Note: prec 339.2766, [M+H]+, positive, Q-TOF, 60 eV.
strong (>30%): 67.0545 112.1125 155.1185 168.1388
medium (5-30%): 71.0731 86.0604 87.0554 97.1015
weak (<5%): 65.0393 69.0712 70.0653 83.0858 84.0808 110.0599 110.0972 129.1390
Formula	C18H34N4O2
Smiles	CN(C)C1CCC(NC(=O)NCCNC(=O)CC2CCCCC2)C1
